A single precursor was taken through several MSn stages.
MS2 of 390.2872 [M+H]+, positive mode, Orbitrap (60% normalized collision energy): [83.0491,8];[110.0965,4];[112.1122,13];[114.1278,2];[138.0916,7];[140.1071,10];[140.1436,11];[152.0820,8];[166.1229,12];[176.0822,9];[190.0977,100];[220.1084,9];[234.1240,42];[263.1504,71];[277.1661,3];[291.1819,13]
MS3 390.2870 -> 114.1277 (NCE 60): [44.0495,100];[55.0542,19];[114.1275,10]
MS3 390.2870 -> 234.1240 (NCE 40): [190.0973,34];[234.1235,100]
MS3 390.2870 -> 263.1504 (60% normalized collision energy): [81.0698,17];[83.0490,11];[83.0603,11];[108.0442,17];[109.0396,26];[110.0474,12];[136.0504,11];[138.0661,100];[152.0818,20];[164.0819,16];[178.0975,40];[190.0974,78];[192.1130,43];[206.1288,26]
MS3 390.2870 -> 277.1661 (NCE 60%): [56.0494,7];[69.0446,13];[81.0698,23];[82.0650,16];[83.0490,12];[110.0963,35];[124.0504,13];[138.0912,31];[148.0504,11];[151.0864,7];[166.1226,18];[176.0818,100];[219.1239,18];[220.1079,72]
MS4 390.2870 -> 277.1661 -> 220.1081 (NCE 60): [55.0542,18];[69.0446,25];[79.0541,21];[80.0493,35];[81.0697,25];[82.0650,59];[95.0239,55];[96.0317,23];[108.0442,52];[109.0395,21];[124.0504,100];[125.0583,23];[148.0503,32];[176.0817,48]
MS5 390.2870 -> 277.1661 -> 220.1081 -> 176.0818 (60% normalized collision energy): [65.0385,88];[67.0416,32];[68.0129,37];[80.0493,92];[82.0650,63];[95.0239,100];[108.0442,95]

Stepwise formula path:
C21H36N5O2+ -(C14H20N4O2)-> C7H16N+
C21H36N5O2+ -(C9H20N2)-> C12H16N3O2+
C21H36N5O2+ -(C8H17N)-> C13H19N4O2+
C21H36N5O2+ -(C7H15N)-> C14H21N4O2+ -(C3H7N)-> C11H14N3O2+ -(C2H4O)-> C9H10N3O+
What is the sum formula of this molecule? C21H35N5O2
Assigned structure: N(CCCN1CCC(C)CC1)C(=O)CC1CCN(c2ccnc(OC)n2)CC1
Name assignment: 2-[1-(2-METHOXYPYRIMIDIN-4-YL)PIPERIDIN-4-YL]-N-[3-(4-METHYLPIPERIDIN-1-YL)PROPYL]ACETAMIDE
